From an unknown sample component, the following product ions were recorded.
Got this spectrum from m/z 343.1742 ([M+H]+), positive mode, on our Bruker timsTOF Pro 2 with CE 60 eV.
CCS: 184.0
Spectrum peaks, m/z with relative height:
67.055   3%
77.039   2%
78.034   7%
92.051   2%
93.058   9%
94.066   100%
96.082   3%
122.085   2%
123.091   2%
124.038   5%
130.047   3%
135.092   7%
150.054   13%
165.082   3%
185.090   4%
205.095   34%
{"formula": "C16H21F3N4O", "smiles": "C(C)(C(=O)NCc1ccn(C)c1)c1c(C)nn(CC(F)(F)F)c1C"}
